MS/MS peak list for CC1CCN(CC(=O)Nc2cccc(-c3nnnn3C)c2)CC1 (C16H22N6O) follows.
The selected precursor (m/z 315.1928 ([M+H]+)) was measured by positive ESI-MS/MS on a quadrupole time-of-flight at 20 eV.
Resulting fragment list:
mass/charge: 112.113; 258.161; 272.176; 287.187; 315.193
INTENSITY: 100; 10; 4; 9; 53
annotation: C7H14N+; -; -; -; C16H23N6O+
